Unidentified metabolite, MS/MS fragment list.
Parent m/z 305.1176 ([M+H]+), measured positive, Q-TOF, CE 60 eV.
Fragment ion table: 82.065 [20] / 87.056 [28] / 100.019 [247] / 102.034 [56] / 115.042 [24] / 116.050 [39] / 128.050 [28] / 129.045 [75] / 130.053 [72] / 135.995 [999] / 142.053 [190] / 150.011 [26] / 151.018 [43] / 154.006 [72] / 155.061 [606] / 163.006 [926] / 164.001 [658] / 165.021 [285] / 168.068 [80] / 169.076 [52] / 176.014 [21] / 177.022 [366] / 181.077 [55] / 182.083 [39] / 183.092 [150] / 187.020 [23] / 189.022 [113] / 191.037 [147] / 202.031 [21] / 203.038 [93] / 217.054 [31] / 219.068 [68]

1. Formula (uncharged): C15H17ClN4O
2. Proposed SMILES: N#Cc1ccc(N2CCCC(N3CCNC3=O)C2)cc1Cl
